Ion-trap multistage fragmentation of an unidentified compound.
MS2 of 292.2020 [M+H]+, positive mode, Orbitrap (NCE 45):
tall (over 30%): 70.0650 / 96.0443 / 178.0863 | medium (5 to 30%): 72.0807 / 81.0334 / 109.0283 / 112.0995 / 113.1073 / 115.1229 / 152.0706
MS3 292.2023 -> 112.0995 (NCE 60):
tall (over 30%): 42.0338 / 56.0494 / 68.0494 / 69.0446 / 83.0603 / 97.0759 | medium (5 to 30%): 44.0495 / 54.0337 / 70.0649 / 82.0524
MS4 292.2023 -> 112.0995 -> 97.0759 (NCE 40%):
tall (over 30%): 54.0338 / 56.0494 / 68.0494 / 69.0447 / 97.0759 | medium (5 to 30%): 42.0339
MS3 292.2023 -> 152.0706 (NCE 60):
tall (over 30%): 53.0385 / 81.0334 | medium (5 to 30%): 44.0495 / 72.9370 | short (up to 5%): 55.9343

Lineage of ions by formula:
C16H26N3O2+ -(C10H14NO2)-> C6H12N2+ -(CH3)-> C5H9N2+
C16H26N3O2+ -(C8H16N2)-> C8H10NO2+
Composition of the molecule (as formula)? C16H25N3O2
Give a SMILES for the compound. CCN1CCN(C2CCN(C(=O)Cc3ccco3)C2)CC1
